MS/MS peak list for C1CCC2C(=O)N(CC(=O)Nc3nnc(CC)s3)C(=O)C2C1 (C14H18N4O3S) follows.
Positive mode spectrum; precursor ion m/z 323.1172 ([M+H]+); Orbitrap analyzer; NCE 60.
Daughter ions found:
strong (>30%): 75.0010 81.0698 95.0491 95.0854 110.0963 130.0433
medium (5-30%): 67.0541 79.0541 88.0215 93.0698 109.0647 113.0167 138.0913 166.0863 184.0970
weak (<5%): 58.0287 91.0541 110.0600 184.9703 220.0591
